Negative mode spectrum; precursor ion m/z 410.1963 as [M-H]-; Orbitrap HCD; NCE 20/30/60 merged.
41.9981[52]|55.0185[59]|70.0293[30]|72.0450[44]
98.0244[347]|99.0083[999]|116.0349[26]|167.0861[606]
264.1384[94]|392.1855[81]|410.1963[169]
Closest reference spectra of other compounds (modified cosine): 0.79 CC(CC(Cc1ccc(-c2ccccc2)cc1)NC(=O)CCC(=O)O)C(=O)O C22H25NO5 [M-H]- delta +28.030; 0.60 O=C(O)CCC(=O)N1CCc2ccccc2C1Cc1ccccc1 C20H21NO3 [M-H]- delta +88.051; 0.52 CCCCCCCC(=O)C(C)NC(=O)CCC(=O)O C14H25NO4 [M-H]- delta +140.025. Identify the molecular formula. C24H29NO5. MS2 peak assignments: 392.1855 C24H26NO4-, 264.1384 C18H18NO-, 167.0861 C13H11-, 99.0083 C4H3O3-, 98.0244 C4H4NO2-. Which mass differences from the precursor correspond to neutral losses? H2O (water) to 392.1855. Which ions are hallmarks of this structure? 41.9981 = cyanate. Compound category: Biphenyls and derivatives. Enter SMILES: CCOC(=O)C(C)CC(Cc1ccc(-c2ccccc2)cc1)NC(=O)CCC(=O)O. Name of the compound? Sacubitril.
